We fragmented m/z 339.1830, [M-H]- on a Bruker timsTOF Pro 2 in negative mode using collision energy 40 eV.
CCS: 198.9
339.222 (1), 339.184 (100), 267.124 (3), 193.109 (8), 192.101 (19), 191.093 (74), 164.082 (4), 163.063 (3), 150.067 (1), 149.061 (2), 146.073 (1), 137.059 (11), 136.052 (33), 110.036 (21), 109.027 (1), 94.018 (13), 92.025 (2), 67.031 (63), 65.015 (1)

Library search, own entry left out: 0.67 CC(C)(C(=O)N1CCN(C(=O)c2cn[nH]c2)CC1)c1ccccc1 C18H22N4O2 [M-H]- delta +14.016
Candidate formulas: C10H26FN8O2P (+0.7 ppm), C19H24N4O2 (+1.0 ppm), C14H24F4N4O (+4.9 ppm), C12H29FN6S2 (+6.9 ppm); 38 CHNOPSFCl formulas within 10 ppm
Suggest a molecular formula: C19H24N4O2
Major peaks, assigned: 193.109 C9H13N4O-; 191.093 C9H11N4O-; 164.082 C8H10N3O-; 163.063 C7H7N4O-; 136.052 C6H6N3O-; 110.036 C4H4N3O-; 94.018 C4H2N2O-; 67.031 C3H3N2-
Structure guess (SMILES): CCC(C(=O)N1CCC(NC(=O)c2cn[nH]c2)CC1)c1ccccc1
